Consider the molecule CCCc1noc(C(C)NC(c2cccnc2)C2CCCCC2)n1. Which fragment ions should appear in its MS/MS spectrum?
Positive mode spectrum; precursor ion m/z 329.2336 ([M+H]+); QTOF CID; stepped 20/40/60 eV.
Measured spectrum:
strong (>30%): 174.128 [C12H16N+]
medium (5-30%): 92.049 [C6H6N+] 93.057 [C6H7N+] 94.065 [C6H8N+] 106.065 [C7H8N+] 118.065 [C8H8N+] 176.142 [C12H18N+] 217.170 [C14H21N2+]
weak (<5%): 80.049 [C5H6N+] 81.070 [C6H9+] 117.057 [C8H7N+] 130.066 [C9H8N+] 132.081 [C9H10N+] 146.097 [C10H12N+] 329.233 [C19H29N4O+]
